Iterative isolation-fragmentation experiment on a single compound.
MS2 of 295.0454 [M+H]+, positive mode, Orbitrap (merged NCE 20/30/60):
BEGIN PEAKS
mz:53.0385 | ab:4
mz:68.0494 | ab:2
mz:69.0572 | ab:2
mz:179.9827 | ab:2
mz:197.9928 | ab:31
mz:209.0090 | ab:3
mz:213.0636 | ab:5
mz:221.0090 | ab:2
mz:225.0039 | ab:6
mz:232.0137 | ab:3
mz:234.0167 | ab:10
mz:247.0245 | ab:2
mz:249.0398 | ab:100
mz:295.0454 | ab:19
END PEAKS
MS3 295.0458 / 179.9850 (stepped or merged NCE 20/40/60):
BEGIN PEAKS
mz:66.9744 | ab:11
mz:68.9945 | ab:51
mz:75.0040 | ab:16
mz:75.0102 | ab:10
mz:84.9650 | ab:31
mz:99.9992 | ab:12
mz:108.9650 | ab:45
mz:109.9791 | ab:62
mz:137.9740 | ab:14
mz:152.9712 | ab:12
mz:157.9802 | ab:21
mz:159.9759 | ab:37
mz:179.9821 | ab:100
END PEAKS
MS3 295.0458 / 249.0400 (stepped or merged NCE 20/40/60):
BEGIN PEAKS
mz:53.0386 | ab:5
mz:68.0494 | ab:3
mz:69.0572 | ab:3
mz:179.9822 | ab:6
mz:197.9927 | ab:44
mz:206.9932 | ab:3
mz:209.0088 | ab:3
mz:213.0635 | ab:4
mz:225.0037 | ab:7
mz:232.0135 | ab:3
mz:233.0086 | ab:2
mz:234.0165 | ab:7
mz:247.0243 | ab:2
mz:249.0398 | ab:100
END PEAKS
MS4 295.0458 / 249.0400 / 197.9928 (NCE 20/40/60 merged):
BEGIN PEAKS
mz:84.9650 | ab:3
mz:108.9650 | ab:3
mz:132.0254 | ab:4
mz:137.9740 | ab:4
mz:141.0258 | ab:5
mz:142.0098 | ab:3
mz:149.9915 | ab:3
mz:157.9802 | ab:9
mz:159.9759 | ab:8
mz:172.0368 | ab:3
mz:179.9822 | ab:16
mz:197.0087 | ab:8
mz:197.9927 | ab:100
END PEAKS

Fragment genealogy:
C11H11ClF3N2O2+, minus C3H8F3N gives C8H3ClNO2+
C11H11ClF3N2O2+, minus CH2O2 gives C10H9ClF3N2+, minus CH6FN gives C9H3ClF2N+
FORMULA	C11H10ClF3N2O2
SMILES	O=C(O)C1CCCN1c1ncc(C(F)(F)F)cc1Cl
